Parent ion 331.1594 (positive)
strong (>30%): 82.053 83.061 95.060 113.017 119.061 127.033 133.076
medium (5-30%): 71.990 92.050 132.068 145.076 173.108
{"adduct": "[M+H]+", "neutral_mass": "330.1514", "formula": "C17H22N4OS", "fragments": "173.108 C11H13N2+, 133.076 C8H9N2+, 127.033 C5H7N2S+, 119.061 C7H7N2+, 113.017 C4H5N2S+, 83.061 C4H7N2+, 82.053 C4H6N2+, 71.990 C2H2NS+", "groups": "amide, aniline nitrogen, thioether, benzene ring, piperidine, imidazole", "smiles": "Cn1ccnc1SCC(=O)Nc1ccccc1N1CCCCC1", "instrument": "Bruker timsTOF Pro 2", "collision_energy": "60 eV", "ccs": "176.1"}
